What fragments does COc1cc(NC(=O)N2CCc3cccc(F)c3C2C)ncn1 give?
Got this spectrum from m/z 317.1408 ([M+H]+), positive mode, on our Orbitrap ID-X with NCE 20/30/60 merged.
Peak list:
strong (>30%): 109.0446 152.0453 166.1026 317.1413
medium (5-30%): 85.0393 111.0187 126.0660 129.0697 147.0604 149.0760 150.0713 192.0819
